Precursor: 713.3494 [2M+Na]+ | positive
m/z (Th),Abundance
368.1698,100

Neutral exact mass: 345.1801
Proposed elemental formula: C17H23N5O3
Formula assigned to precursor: C34H46N10NaO6+
Major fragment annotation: 368.1698 C17H23N5NaO3+
Which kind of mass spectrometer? Bruker timsTOF Pro 2
CE: 20 eV
Collision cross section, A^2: 276.6
